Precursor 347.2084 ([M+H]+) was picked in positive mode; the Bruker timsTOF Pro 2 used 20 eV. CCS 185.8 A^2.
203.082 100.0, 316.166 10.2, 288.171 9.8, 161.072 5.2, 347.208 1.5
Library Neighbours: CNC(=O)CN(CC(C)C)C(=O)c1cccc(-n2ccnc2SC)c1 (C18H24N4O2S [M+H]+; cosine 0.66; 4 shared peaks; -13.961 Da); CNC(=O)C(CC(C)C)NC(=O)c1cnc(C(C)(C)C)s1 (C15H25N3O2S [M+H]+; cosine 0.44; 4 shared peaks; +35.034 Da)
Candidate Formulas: C11H26N10OS (-0.2 ppm), C10H28ClFN8O2 (+1.0 ppm), C18H26N4O3 (+1.8 ppm), C17H30O7 (+5.7 ppm), C15H30N4O3S (-7.9 ppm); 28 CHNOPSFCl formulas within 10 ppm
Formula: C18H26N4O3
Precursor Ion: C18H27N4O3+
Fragments: 316.166 C17H22N3O3+, 288.171 C16H22N3O2+, 203.082 C11H11N2O2+, 161.072 C9H9N2O+
Rdbe: 8
Smiles: C(Cn1c(=O)n(C)c2ccccc21)C(=O)NC(CC(C)C)C(=O)NC
Name: N,4-dimethyl-2-[3-(3-methyl-2-oxo-2,3-dihydro-1H-1,3-benzodiazol-1-yl)propanamido]pentanamide
